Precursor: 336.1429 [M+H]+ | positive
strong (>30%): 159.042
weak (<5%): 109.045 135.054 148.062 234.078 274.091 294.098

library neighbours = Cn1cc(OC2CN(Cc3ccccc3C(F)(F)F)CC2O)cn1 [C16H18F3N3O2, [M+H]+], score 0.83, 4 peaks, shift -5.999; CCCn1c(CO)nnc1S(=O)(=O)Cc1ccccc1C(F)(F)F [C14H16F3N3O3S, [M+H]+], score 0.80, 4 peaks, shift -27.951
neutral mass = 335.1358
candidate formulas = C18H22FNO2S (+0.3 ppm), C16H16F3N5 (-0.5 ppm), C10H18FN7O5 (+0.8 ppm), C13H23ClFN5S (+2.8 ppm), C11H25ClF2N3O2P (+4.6 ppm); 24 CHNOPSFCl formulas within 5 ppm
formula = C16H16F3N5
fragments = 159.042 C8H6F3+, 109.045 C7H6F+
smiles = CC(C)n1cnc2c(NCc3cccc(C(F)(F)F)c3)ncnc21
name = Longdaysin
instrument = Orbitrap ID-X
collision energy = NCE 60
